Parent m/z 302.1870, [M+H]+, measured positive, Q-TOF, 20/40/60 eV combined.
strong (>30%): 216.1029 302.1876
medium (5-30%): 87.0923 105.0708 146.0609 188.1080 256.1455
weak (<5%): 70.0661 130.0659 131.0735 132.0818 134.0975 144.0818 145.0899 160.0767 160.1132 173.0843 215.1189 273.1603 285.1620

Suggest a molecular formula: C17H23N3O2
Give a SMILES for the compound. Cc1ccc(N2CCC(C(=O)N3CCC(N)C3)C2=O)cc1C
